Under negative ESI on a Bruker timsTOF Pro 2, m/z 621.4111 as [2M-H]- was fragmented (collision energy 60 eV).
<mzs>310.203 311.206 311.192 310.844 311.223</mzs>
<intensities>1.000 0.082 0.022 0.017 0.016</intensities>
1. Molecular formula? C17H29NO4
2. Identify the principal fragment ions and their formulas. 310.203 C17H28NO4-
